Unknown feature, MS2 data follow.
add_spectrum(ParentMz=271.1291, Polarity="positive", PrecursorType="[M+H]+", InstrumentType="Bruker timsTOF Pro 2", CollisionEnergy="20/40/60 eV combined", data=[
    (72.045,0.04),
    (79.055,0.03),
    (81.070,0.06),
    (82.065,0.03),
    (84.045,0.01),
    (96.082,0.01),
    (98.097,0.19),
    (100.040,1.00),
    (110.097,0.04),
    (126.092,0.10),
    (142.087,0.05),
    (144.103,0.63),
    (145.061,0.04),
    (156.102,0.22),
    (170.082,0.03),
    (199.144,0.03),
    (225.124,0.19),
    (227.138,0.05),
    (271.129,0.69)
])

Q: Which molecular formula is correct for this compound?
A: C12H18N2O5
Q: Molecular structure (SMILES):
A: CN1C(=O)OCC1C(=O)N1CCC(C)(C(=O)O)CC1
